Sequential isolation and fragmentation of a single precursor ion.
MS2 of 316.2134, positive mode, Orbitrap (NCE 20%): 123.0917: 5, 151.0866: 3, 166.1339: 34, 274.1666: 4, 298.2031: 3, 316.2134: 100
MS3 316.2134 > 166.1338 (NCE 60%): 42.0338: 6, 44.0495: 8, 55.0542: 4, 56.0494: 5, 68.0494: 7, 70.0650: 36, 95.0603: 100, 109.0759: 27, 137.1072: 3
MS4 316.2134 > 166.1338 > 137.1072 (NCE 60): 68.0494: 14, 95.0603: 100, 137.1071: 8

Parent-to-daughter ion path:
C17H26N5O+ -(C8H10N2O)-> C9H16N3+ -(CH3N)-> C8H13N2+
1. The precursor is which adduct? [M+H]+
2. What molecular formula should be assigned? C17H25N5O
3. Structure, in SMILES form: c1cn(C(C)C)nc1CC(=O)N1CCCC(c2ccnn2C)C1
